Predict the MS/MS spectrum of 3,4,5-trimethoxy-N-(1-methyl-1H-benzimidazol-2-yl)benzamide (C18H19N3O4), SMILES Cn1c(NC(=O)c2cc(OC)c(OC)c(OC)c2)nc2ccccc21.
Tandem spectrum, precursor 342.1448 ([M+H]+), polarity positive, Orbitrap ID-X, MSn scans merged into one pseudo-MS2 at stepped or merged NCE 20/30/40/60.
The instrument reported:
MAJOR at m/z 195.0651.
MODERATE at m/z 53.0385,79.0541,81.0334,95.0490,96.0569,124.0518,139.0752,152.0467,167.0702,174.0662,342.1442.
